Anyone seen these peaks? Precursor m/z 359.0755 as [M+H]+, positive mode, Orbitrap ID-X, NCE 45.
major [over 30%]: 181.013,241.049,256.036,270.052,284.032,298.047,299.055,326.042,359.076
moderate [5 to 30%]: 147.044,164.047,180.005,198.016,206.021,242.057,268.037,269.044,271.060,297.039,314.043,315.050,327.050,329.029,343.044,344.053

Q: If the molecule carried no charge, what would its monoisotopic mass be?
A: 358.0689
Q: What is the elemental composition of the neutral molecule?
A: C18H14O8
Q: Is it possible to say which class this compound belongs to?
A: Phenylpropanoids and polyketides / Isoflavonoids
Q: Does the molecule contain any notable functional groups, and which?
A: phenol; methoxy; benzene ring
Q: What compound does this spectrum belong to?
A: Dichotomitin
Q: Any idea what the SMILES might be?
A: COc1cc(-c2coc3cc4c(c(O)c3c2=O)OCO4)cc(O)c1OC
Q: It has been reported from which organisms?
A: Iris potaninii, Iris domestica
